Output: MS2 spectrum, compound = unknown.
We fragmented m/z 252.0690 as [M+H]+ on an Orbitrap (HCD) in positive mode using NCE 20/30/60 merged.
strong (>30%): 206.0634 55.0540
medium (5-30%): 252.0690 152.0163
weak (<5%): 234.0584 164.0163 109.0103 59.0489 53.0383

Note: [M+H]+ assumed; M = 252.0690 - 1.0073 = 251.0617 Da.
My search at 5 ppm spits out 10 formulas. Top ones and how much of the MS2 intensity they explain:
C6H12F3NO6 +0.2 ppm, 67%
C12H13NO3S +0.4 ppm, 100%
C7H14ClN5OS +3.8 ppm, 26%
C6H14N5O2PS +4.5 ppm, 36%
Of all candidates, C12H13NO3S explains the product ions best (+0.4 ppm, RDBE 7).
Sub-formulas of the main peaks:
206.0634 C11H12NOS+, loss of formic acid (or H2O + CO) (CH2O2)
164.0163 C8H6NOS+, loss of C4H8O2
152.0163 C7H6NOS+, loss of C5H8O2
55.0540 C4H7+, loss of C8H7NO3S
This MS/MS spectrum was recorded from c1cccc2c(=O)n(C(C(=O)O)C(C)C)sc12, which has the formula C12H13NO3S.
